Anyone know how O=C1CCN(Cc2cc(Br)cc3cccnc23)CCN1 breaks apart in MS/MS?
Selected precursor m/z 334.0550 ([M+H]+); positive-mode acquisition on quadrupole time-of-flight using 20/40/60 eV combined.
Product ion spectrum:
mz | Relative
141.0578 | 999
219.9763 | 944
334.0553 | 489
316.0441 | 417
98.0602 | 278
140.0499 | 105
114.0467 | 99
319.0410 | 87
292.0444 | 83
234.9867 | 73
237.0030 | 65
249.0027 | 47
263.0179 | 29
97.0758 | 26
CCS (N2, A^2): 165.0
